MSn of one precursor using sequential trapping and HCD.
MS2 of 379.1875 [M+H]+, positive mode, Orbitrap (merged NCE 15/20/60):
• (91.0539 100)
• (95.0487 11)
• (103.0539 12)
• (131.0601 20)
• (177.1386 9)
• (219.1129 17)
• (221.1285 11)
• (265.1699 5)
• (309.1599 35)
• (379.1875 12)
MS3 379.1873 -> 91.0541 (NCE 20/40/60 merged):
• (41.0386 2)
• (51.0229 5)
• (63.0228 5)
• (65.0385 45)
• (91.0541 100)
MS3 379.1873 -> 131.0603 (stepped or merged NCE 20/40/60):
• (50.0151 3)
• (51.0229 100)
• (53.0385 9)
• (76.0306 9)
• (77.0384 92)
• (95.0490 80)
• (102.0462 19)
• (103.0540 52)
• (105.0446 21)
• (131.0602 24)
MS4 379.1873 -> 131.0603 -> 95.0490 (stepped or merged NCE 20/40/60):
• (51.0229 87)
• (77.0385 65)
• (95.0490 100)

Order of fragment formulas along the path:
C20H23N6O2+ -(C13H16N6O2)-> C7H7+
formula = C20H22N6O2
smiles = O=C(OCc1ccccc1)N1CCN(C(c2ccccc2)c2nn[nH]n2)CC1
